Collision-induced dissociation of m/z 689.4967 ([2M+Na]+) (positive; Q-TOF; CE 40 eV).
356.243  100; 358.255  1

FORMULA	C18H31N5O
